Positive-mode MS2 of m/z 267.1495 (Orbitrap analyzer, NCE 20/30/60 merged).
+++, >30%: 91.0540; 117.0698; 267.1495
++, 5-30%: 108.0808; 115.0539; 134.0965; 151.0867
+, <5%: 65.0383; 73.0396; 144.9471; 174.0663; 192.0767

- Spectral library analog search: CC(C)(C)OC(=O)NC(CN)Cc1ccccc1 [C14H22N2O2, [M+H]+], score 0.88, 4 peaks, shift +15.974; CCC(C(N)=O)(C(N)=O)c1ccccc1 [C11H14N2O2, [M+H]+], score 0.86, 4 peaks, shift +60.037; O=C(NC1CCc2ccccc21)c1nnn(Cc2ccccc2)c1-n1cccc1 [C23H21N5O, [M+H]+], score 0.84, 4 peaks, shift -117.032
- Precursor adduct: [M+H]+
- Which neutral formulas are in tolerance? C9H20ClFN6 (+0.1 ppm), C17H18N2O (+1.2 ppm), C7H16F2N8O (+2.7 ppm), C14H19FN2O2 (-3.1 ppm), C9H22N4O3S (+3.6 ppm)
- Formula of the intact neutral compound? C17H18N2O
- Main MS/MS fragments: 151.0867 C8H11N2O+; 134.0965 C9H12N+; 117.0698 C9H9+; 115.0539 C9H7+; 108.0808 C7H10N+; 91.0540 C7H7+
- What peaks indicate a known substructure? 91.0540 = benzyl/tropylium
- Resolved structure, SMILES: O=C(NCc1ccccc1)NC1Cc2ccccc2C1
